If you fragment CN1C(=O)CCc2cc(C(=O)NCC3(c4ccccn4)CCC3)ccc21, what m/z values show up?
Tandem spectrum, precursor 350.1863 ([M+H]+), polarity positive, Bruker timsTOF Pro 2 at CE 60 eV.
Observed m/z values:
peak 188.071 100
peak 160.076 36
peak 142.066 13
peak 132.082 41
peak 131.074 9
peak 117.058 38
peak 115.055 11
peak 91.055 11
